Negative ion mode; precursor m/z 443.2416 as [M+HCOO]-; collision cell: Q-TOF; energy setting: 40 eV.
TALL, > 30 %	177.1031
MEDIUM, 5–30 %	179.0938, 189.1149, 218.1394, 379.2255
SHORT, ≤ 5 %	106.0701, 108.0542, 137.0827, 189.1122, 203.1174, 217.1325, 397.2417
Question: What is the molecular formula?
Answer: C21H30N6O2
Question: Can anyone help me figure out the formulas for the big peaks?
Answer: 379.2255 C21H27N6O-; 203.1174 C12H15N2O-; 189.1149 C10H13N4-; 179.0938 C8H11N4O-; 177.1031 C10H13N2O-
Question: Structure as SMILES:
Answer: Cc1cc(CCC(=O)NCC2CC(O)CN2c2cc(N(C)C)ncn2)cc(C)n1
